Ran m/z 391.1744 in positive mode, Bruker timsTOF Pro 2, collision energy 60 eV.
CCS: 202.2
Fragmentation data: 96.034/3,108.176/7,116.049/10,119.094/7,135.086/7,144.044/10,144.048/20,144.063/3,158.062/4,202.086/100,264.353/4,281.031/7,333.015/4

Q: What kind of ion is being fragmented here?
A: [M+Na]+
Q: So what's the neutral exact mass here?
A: 368.1848
Q: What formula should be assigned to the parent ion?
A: C20H24N4NaO3+
Q: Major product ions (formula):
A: 202.086 C12H12NO2+, 158.062 C10H8NO+, 144.044 C9H6NO+, 116.049 C8H6N+
Q: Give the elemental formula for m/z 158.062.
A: C10H8NO+
Q: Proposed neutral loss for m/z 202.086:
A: C8H12N3NaO
Q: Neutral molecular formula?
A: C20H24N4O3
Q: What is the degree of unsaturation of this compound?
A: 11
Q: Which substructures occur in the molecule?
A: amide, methoxy, benzene ring, indole
Q: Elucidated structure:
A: O(C)CCn1cc(C(=O)NC2(c3noc(C)n3)CCCC2)c2ccccc21
Q: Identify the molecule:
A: 1-(2-methoxyethyl)-N-[1-(5-methyl-1,2,4-oxadiazol-3-yl)cyclopentyl]-1H-indole-3-carboxamide
